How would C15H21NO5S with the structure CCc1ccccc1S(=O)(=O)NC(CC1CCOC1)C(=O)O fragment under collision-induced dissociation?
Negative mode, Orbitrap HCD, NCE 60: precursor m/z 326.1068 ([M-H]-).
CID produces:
MZ | RA
:-: | :-:
63.962 | 100
64.970 | 7
78.973 | 10
79.981 | 6
121.065 | 8
169.032 | 46
183.011 | 13
184.043 | 59
